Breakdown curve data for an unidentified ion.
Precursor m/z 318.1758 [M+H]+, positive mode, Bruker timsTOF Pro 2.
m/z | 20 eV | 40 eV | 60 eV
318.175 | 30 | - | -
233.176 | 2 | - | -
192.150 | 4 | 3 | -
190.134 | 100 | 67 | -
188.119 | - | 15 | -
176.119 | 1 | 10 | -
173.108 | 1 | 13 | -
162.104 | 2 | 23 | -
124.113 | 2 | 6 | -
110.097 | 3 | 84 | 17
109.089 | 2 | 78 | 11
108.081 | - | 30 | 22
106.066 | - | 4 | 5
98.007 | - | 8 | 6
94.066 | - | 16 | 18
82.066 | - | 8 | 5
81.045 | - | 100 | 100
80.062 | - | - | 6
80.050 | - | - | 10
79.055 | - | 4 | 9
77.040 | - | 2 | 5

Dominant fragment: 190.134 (C11H16N3+) at low energy, 81.045 (C4H5N2+) at high energy.
Fragment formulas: 190.134 C11H16N3+; 188.119 C11H14N3+; 176.119 C10H14N3+; 173.108 C11H13N2+; 162.104 C9H12N3+; 110.097 C7H12N+; 109.089 C7H11N+; 108.081 C7H10N+. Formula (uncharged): C16H23N5S. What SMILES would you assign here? CN(Cc1nccs1)C1CC12CCN(Cc1cc[nH]n1)CC2.
